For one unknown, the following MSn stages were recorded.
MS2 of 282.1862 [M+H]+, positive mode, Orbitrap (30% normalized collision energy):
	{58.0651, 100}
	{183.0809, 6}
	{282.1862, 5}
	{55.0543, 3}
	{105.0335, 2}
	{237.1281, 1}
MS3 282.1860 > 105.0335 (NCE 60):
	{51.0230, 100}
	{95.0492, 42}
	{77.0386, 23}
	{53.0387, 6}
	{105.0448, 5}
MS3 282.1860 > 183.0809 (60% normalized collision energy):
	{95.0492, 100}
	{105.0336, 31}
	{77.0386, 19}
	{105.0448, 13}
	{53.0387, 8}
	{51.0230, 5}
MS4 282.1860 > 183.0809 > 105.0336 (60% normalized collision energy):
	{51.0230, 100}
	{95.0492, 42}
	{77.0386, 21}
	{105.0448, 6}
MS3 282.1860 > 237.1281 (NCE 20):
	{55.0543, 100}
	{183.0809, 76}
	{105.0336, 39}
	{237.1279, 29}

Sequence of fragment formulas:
C19H24NO+ -(C12H19N)-> C7H5O+
C19H24NO+ -(C6H13N)-> C13H11O+ -(C6H6)-> C7H5O+
C19H24NO+ -(C2H7N)-> C17H17O+
{"formula": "C19H23NO", "class": "Benzene and substituted derivatives / Diphenylmethanes", "name": "Blarcamesine", "smiles": "CN(C)CC1CCOC1(c1ccccc1)c1ccccc1"}
